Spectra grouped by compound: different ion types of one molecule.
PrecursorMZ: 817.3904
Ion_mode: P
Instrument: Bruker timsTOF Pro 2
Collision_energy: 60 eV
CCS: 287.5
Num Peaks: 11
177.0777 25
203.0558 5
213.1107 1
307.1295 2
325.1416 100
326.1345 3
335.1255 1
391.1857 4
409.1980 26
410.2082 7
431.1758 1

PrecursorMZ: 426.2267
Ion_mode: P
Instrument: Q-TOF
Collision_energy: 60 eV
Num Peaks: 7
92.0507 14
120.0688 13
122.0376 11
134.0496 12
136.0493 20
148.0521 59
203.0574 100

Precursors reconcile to 408.1916 from 817.3904 as [2M+H]+; 408.1929 from 426.2267 as [M+NH4]+.
{"formula": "C21H24N6O3", "fragments": "from the [M+NH4]+ precursor, 203.0574 C9H7N4O2+, 120.0688 C7H8N2+", "smiles": "Cc1ccc(NC(=O)C(C)(C)C)cc1NC(=O)c1cnn(-c2ccc(=O)[nH]n2)c1C"}
